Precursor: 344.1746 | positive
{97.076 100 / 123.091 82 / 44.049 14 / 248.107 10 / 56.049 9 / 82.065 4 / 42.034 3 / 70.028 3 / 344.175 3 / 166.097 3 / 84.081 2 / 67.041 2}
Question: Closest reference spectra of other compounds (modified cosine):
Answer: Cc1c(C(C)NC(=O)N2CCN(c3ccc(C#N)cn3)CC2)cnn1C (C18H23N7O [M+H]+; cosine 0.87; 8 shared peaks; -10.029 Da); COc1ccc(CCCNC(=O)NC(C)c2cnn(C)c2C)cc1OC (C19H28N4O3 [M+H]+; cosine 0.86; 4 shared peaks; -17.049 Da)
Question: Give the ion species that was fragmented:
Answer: [M+H]+
Question: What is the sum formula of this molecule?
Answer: C14H25N5O3S
Question: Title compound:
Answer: 3-[1-(1,5-dimethyl-1H-pyrazol-4-yl)ethyl]-1-(1-methanesulfonylpiperidin-4-yl)urea
Question: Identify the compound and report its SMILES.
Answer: Cc1c(C(C)NC(=O)NC2CCN(S(C)(=O)=O)CC2)cnn1C
Question: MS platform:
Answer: Orbitrap ID-X, MSn scans merged into one pseudo-MS2
Question: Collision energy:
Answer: merged NCE 15/20/30/40/60
